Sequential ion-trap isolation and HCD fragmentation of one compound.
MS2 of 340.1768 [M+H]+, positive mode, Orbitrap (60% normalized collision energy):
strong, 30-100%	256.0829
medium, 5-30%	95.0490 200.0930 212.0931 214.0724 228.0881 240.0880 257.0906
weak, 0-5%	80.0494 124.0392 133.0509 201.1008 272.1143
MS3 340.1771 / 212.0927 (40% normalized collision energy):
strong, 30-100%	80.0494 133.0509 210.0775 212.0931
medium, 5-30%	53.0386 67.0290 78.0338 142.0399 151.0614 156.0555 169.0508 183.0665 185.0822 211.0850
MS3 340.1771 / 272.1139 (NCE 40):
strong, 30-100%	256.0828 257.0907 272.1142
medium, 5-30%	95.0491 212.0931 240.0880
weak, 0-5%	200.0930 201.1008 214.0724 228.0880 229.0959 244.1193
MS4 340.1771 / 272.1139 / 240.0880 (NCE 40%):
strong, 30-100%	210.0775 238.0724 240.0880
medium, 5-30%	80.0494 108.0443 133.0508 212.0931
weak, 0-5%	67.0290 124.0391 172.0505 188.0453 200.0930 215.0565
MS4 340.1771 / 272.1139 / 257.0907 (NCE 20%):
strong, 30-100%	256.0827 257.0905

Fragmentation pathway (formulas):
C18H22N5O2+, minus C7H12O2 gives C11H10N5+
C18H22N5O2+, minus C5H8 gives C13H14N5O2+, minus CH4O gives C12H10N5O+
C18H22N5O2+, minus C5H8 gives C13H14N5O2+, minus CH3 gives C12H11N5O2+
Formula	C18H21N5O2
Smiles	COc1ccc(Nc2ncnc3c2ncn3C)cc1OC1CCCC1
